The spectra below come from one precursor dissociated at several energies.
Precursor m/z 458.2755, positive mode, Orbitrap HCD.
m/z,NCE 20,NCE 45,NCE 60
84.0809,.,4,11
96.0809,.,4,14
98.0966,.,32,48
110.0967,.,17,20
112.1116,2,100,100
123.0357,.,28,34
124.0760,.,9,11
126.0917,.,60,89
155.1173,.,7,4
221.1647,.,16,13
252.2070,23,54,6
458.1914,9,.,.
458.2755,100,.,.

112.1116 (C7H14N+) becomes the base peak at high energy, while 458.2755 (C24H36N5O4+) holds that role at low energy.
Which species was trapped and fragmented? [M+H]+
Determine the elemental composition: C24H35N5O4
Output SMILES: CCN1CCCC1CNC(=O)C1CCN(Cc2nc(-c3ccc(OC)c(OC)c3)no2)CC1
